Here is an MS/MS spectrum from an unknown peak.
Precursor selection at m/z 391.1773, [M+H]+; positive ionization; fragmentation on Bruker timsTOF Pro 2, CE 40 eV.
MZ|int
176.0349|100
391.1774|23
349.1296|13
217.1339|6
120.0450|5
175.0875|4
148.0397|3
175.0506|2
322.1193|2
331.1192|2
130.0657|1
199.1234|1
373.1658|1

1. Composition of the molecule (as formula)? C22H22N4O3
2. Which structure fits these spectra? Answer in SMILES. Cc1ccc(-n2nc(C(C)C)cc2NC(=O)c2cccc3c2oc(=O)n3C)cc1
